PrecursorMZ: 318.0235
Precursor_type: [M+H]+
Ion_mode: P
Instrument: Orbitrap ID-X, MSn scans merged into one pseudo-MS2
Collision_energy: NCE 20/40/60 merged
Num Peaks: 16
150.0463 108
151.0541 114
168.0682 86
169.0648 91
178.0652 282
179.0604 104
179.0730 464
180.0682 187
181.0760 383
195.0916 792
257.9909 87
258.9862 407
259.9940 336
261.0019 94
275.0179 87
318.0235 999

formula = C14H12BrN3O
precursor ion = C14H13BrN3O+
smiles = Nc1ncc(Br)cc1-c1ccc2c(c1)CCNC2=O
name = 6-(2-amino-5-bromopyridin-3-yl)-3,4-dihydroisoquinolin-1(2H)-one
